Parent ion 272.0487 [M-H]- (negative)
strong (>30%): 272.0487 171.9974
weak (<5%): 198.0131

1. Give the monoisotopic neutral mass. 273.0568
2. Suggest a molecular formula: C12H13ClFNO3
3. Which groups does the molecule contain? carboxylic acid, amide, benzene ring, aryl fluoride, aryl chloride
4. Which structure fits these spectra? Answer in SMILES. N(C(=O)c1ccc(F)c(Cl)c1)C(C)C(C)C(=O)O
5. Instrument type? Bruker timsTOF Pro 2
6. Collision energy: 20 eV
7. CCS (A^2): 172.1
